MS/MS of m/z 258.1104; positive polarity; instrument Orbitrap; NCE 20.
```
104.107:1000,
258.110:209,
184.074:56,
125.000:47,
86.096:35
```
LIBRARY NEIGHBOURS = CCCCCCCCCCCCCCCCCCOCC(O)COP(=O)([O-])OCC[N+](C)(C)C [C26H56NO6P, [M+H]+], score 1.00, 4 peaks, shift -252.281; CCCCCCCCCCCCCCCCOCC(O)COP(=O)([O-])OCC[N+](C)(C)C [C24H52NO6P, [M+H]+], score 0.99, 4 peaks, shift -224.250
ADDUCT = [M]+
FORMULA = C8H21NO6P+
PRECURSOR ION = C8H21NO6P+
CLASS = Glycerophosphocholines
SMILES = O(CC(O)CO)P(=O)(O)OCC[N+](C)(C)C
NAME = Choline Alfoscerate
REPORTED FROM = Homo sapiens, Caenorhabditis elegans
